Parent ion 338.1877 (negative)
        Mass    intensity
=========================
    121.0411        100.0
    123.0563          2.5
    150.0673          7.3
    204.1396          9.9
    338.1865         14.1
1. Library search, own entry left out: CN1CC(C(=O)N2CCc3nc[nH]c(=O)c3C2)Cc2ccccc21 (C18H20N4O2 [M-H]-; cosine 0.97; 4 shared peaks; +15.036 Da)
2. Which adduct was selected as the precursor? [M-H]-
3. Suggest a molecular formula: C20H25N3O2
4. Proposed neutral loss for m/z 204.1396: C7H6N2O
5. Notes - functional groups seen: amide; benzene ring; pyrimidine
6. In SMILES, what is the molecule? CC(C)Cc1ccc(CCC(=O)N2CCc3nc[nH]c(=O)c3C2)cc1
7. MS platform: Bruker timsTOF Pro 2
8. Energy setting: 40 eV
9. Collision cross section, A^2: 183.0
